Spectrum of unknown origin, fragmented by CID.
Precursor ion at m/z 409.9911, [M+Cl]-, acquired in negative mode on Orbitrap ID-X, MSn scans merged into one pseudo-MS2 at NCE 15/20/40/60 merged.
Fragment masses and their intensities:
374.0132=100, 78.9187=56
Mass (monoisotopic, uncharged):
375.0219
Composition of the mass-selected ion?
C16H14BrClN3O3-
Exercise: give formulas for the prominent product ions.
374.0132 C16H13BrN3O3-, 78.9187 Br-
Assignment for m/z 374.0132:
C16H13BrN3O3-
Losses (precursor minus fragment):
ClH (hydrogen chloride) to 374.0132
Top-ranked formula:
C16H14BrN3O3
What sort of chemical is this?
Diazanaphthalenes / Benzodiazines
Present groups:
phenol; methoxy; aniline nitrogen; benzene ring; pyrimidine; aryl bromide
Putative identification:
WHI-P154
Top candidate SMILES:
c1c(OC)c(OC)cc2ncnc(Nc3ccc(O)c(Br)c3)c12
